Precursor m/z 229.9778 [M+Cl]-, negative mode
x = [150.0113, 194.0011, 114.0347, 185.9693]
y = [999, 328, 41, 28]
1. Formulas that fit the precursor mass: C8H6NO3P (-0.7 ppm), C9H6ClNO2 (-1.6 ppm), C7H2FN3O3 (+1.9 ppm), C4H7Cl2N5 (+2.8 ppm), C5H4F3N3S (+3.1 ppm)
2. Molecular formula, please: C9H6ClNO2
3. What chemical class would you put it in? Organoheterocyclic compounds > Indoles and derivatives
4. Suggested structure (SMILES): O=C(O)c1cc2cc(Cl)ccc2[nH]1
5. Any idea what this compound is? 5-Chloroindole-2-carboxylic acid
6. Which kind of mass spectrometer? Orbitrap ID-X, MSn scans merged into one pseudo-MS2
7. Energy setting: merged NCE 15/20/40/60
